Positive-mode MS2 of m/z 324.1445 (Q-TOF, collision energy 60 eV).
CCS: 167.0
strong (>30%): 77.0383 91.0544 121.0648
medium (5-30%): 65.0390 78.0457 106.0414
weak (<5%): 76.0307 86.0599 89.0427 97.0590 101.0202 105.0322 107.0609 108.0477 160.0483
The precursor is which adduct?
[M+H]+
Candidate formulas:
C16H21NO6 (+1.0 ppm), C11H22ClF4N3O (-4.7 ppm), C12H22F5NOS (+9.3 ppm); 34 CHNOPSFCl formulas within 10 ppm
Q: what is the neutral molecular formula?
C16H21NO6
What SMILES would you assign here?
COc1cccc(COC(C)C(=O)N2CCOCC2C(=O)O)c1
